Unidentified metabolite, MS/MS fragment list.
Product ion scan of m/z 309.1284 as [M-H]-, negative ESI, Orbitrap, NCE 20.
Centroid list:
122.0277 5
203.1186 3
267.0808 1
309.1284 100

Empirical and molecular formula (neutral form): C15H22N2O3S. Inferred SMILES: c1cccc(CN2CC(CNS(=O)(=O)CCC)CC2=O)c1.
